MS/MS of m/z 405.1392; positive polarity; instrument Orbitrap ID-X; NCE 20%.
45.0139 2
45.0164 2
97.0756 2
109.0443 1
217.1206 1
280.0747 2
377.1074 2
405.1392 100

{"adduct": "[M+H]+", "neutral_mass": "404.1318", "candidate_formulas": "C19H21FN4O3S (+0.2 ppm), C22H17F5N2 (+1.8 ppm), C13H27Cl2FN6OS (-2.2 ppm), C14H25FO12 (-2.7 ppm); 80 CHNOPSFCl formulas within 5 ppm", "formula": "C19H21FN4O3S", "smiles": "Cc1[nH]c(-c2nnc(C3CCC3)o2)c(C)c1S(=O)(=O)NCc1ccccc1F", "name": "5-(5-CYCLOBUTYL-1,3,4-OXADIAZOL-2-YL)-N-[(2-FLUOROPHENYL)METHYL]-2,4-DIMETHYL-1H-PYRROLE-3-SULFONAMIDE"}
